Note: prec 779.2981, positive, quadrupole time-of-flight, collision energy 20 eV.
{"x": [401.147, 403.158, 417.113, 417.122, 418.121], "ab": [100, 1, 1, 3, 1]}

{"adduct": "[2M+Na]+", "neutral_mass": "378.1555", "formula": "C20H21F3N2O2"}
